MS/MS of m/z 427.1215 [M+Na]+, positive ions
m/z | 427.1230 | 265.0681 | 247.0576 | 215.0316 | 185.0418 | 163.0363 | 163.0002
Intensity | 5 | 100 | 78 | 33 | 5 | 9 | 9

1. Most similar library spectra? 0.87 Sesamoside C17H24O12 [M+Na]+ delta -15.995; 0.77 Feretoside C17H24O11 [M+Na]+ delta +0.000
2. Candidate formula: C17H24O11
3. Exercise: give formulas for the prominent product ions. 265.0681 C11H14NaO6+, 247.0576 C11H12NaO5+, 215.0316 C10H8NaO4+, 163.0363 C7H8NaO3+, 163.0002 C6H4NaO4+
4. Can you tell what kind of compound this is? Lipids and lipid-like molecules > Prenol lipids > Terpene glycosides
5. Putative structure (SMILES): COC(=O)C1=COC(OC2OC(CO)C(O)C(O)C2O)C2C(C)CC(=O)C12O
6. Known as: Hastatoside
7. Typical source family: Verbenaceae
8. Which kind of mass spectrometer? Orbitrap ID-X
9. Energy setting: NCE 45%
